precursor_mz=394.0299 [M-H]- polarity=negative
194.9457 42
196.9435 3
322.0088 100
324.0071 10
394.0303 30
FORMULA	C17H18BrNO5
FRAGMENTS	322.0088 C14H13BrNO3-, 194.9457 C8H4BrO-
GROUPS	carboxylic acid, amide, benzene ring, furan, aryl bromide
SMILES	O=C(O)CCN(C(=O)c1cc2cc(Br)ccc2o1)C1CCOCC1
INSTRUMENT	Bruker timsTOF Pro 2
COLLISION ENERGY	20 eV
CCS	191.0
